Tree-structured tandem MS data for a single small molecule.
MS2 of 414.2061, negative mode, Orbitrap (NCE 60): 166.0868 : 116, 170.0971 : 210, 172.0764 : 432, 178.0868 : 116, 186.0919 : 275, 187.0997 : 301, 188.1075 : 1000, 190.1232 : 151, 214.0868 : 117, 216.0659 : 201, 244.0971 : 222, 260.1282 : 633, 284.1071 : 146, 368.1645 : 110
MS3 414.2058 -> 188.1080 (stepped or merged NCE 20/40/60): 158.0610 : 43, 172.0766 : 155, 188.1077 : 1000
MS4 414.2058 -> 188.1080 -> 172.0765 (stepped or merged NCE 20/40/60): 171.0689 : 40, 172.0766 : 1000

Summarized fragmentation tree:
C27H28NO3- -(C15H14O2)-> C12H14NO- -(CH4)-> C11H10NO-
adduct	[M-H]-
formula	C27H29NO3
smiles	CCOC(=O)C1=C(C)NC2=C(C(=O)CC(C)(C)C2)C1c1ccc(-c2ccccc2)cc1
name	ITD-1
